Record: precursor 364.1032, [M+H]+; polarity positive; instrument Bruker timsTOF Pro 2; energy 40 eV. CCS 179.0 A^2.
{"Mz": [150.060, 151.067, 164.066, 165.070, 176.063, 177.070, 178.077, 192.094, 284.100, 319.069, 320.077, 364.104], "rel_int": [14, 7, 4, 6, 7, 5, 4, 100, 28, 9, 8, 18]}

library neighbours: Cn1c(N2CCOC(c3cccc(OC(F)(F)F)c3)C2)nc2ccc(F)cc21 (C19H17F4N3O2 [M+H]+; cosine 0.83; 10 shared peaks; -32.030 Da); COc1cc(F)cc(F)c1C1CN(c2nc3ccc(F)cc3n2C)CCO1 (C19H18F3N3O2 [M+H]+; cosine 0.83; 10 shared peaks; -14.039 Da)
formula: C18H16ClF2N3O
fragments: 320.077 C16H13ClF2N3+; 284.100 C16H12F2N3+; 178.077 C9H9FN3+; 151.067 C8H8FN2+
smiles: C1C(c2ccc(F)cc2Cl)OCCN1c1nc2ccc(F)cc2n1C
